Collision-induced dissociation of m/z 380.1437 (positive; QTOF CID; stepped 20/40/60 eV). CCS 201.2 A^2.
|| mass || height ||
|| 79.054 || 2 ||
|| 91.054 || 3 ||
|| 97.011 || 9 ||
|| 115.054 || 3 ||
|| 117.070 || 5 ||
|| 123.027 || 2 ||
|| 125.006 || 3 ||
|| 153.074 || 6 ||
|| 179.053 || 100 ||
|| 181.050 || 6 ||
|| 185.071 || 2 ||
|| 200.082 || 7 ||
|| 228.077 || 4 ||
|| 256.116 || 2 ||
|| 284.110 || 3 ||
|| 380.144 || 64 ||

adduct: [M+H]+
neutral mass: 379.1354
formula: C21H21N3O2S
fragments: 228.077 C12H10N3O2+; 200.082 C11H10N3O+; 179.053 C10H11OS+; 153.074 C9H13S+; 97.011 C5H5S+
smiles: Cc1cc(Oc2ncccn2)ccc1NC(=O)c1cc2c(s1)CCCCC2
